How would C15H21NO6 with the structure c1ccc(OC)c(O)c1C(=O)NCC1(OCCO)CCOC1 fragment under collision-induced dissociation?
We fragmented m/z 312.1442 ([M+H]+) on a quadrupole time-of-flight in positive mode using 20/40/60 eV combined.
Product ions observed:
[312.145,6]|[250.108,33]|[180.066,8]|[151.039,100]|[136.016,11]|[108.021,15]|[100.076,10]|[93.034,9]|[83.049,30]|[82.065,7]
[77.038,4]
